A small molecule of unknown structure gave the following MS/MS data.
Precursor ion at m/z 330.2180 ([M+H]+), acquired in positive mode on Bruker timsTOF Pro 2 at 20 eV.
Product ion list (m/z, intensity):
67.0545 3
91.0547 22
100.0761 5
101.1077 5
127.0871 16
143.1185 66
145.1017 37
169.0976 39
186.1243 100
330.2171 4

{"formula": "C19H27N3O2", "smiles": "C=CCCC(NC(=O)N1CCCN(C(C)=O)CC1)c1ccccc1"}
